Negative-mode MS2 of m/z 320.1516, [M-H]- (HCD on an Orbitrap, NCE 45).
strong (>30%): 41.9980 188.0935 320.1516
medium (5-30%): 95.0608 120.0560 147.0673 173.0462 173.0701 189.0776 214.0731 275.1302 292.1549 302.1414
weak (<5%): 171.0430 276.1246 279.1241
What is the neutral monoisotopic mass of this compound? 321.1590. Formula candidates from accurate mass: C10H20F5N5O (+0.2 ppm), C18H19N5O (-0.3 ppm), C10H21ClFN9 (-1.2 ppm), C10H23N7O3S (+1.8 ppm), C17H23NO5 (+3.9 ppm); 13 CHNOPSFCl formulas within 5 ppm. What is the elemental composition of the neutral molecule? C18H19N5O. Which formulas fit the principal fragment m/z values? 214.0731 C10H8N5O-, 188.0935 C9H10N5-, 173.0701 C8H7N5-, 95.0608 C5H7N2-, 41.9980 CNO-. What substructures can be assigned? amide; benzene ring; pyrazole; pyrimidine. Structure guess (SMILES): Cc1ccc(C)c(C(=O)Nc2cnc(-n3nc(C)cc3C)nc2)c1.
